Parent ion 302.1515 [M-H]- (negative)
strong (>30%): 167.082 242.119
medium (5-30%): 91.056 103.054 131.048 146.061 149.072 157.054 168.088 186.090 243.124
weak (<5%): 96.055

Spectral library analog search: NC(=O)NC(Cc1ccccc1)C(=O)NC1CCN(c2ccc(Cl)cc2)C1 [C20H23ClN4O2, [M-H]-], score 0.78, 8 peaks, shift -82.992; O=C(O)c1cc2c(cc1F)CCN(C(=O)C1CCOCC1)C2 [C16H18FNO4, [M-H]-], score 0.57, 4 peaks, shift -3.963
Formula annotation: C16H21N3O3
Assign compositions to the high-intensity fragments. 242.119 C15H16NO2-; 186.090 C7H12N3O3-; 167.082 C8H11N2O2-; 146.061 C9H8NO-; 91.056 C7H7-
Which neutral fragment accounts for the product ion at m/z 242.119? CH4N2O
Substructure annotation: amide; urea; benzene ring
Structure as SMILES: c1cccc(CC(NC(N)=O)C(=O)NC2CC3CCC2O3)c1
Instrument: Bruker timsTOF Pro 2
Collision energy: 40 eV
Collision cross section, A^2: 175.8
